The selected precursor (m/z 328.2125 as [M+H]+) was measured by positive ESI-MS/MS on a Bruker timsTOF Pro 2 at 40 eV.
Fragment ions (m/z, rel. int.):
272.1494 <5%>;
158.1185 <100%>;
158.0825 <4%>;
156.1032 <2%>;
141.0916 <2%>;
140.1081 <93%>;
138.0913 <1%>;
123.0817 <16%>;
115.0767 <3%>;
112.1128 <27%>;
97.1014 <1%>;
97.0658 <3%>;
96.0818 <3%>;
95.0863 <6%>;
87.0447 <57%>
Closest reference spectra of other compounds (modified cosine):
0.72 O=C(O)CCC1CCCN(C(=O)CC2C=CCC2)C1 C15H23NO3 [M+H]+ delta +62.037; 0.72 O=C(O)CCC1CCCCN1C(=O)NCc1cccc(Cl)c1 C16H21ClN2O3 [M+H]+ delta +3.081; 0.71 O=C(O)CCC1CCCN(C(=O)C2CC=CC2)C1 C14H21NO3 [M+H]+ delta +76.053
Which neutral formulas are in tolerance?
C17H29NO5 (+2.0 ppm), C15H31F2NO2S (+2.6 ppm), C10H26FN7O4 (+6.7 ppm), C17H30ClN3O (-7.7 ppm), C21H29NS (+9.6 ppm); 18 CHNOPSFCl formulas within 10 ppm
Which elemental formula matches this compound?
C17H29NO5
Key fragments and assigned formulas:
272.1494 C13H22NO5+; 158.1185 C8H16NO2+; 158.0825 C7H12NO3+; 140.1081 C8H14NO+; 123.0817 C8H11O+; 112.1128 C7H14N+; 95.0863 C7H11+; 87.0447 C4H7O2+
List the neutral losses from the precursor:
C4H8 (butene) to 272.1494
Please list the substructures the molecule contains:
ester; amide; piperidine
Structure, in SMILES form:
CC1CCC(C(=O)OC(C)(C)C)C(C)N1C(=O)C1COCCO1
